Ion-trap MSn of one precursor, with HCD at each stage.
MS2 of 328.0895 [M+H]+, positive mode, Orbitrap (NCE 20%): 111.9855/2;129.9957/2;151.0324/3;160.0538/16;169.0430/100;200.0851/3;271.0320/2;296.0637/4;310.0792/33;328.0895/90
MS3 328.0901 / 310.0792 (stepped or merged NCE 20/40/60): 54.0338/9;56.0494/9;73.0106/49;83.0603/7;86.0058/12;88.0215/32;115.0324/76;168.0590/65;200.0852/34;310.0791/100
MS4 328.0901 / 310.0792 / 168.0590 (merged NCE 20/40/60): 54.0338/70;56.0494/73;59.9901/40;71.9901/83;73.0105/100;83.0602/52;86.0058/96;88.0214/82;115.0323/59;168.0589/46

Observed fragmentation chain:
C12H18N5O2S2+, minus H2O gives C12H16N5OS2+, minus C5H6N2OS gives C7H10N3S+
FORMULA: C12H17N5O2S2
SMILES: C(NC(=O)c1ccsn1)C(C)Nc1nc(CCOC)ns1
